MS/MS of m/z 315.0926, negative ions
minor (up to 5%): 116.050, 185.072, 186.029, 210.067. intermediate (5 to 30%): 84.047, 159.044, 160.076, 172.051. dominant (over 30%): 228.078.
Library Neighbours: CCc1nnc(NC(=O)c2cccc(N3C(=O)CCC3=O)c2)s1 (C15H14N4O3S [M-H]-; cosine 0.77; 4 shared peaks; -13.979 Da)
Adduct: [M-H]-
Candidate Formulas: C15H16N4O2S (+1.5 ppm), C9H22Cl2N6S (-1.6 ppm), C12H17FN4O3S (-2.1 ppm), C17H17ClN2O2 (+6.4 ppm); 60 CHNOPSFCl formulas within 10 ppm
Formula: C15H16N4O2S
Fragments: 185.072 C11H9N2O-, 160.076 C10H10NO-, 159.044 C10H7O2-, 84.047 C4H6NO-
Smiles: C(=O)(Nc1nnc(CC)s1)c1cccc(N2CCCC2=O)c1
Instrument: Bruker timsTOF Pro 2
Collision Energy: 60 eV
Ccs: 183.1
